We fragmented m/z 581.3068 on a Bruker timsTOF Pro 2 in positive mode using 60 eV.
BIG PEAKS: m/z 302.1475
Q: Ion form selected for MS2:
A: [2M+Na]+
Q: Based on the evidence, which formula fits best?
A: C14H21N3O3
Q: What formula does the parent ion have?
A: C28H42N6NaO6+
